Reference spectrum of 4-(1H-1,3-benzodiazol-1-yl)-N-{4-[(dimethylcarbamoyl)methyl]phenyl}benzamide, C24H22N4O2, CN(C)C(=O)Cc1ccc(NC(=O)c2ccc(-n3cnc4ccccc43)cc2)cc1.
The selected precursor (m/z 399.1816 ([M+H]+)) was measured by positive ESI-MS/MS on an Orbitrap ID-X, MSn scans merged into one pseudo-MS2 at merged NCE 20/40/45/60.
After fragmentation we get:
mass & Relative intensity & Annotation \\
46.0652 & 132 & C2H8N+ \\
65.0385 & 50 &  \\
90.0338 & 27 & C6H4N+ \\
106.0651 & 37 & C7H8N+ \\
139.0542 & 91 &  \\
140.0494 & 90 &  \\
164.0495 & 62 & C12H6N+ \\
165.0573 & 28 & C12H7N+ \\
166.0651 & 178 & C12H8N+ \\
184.0757 & 24 &  \\
191.0604 & 37 & C13H7N2+ \\
192.0682 & 441 & C13H8N2+ \\
193.0760 & 553 & C13H9N2+ \\
194.0839 & 221 & C13H10N2+ \\
221.0711 & 1000 & C14H9N2O+ \\
354.1232 & 64 & C22H16N3O2+ \\
399.1812 & 274 & C24H23N4O2+ \\
